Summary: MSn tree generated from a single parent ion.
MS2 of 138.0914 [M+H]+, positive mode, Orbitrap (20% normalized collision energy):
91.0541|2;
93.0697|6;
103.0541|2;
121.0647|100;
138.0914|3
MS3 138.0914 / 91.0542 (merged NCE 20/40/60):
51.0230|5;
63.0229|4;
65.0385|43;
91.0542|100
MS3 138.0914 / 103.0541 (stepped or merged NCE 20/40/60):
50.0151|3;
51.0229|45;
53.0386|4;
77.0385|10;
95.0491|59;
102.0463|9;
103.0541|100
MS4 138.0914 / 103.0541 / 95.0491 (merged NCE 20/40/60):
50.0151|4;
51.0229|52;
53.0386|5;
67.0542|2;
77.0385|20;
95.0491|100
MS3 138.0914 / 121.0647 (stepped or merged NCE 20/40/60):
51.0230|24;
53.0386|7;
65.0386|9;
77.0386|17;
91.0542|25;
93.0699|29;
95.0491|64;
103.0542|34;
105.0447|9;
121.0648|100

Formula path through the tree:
C8H12NO+, minus CH5NO gives C7H7+
C8H12NO+, minus H5NO gives C8H7+
C8H12NO+, minus H3N gives C8H9O+
{"formula": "C8H11NO", "class": "Phenethylamines", "name": "m-Tyramine", "smiles": "Oc1cccc(CCN)c1"}
